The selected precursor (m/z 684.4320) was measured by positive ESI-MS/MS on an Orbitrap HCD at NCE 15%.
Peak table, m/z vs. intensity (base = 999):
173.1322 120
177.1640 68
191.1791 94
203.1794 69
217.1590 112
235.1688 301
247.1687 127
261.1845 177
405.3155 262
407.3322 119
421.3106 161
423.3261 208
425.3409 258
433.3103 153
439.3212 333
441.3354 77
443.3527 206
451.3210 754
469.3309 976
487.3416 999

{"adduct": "[M+NH4]+", "formula": "C36H58O11", "class": "Prenol lipids / Terpene glycosides", "smiles": "CC1(C)CCC2(C(=O)O)CCC3(C)C(=CCC4C5(C)CC(O)C(OC6OC(CO)C(O)C(O)C6O)C(C)(CO)C5C(O)CC43C)C2C1", "name": "3-(Hexopyranosyloxy)-2,6,23-trihydroxyolean-12-en-28-oic acid", "reported_from": "Planchonella obovata, Madhuca longifolia"}
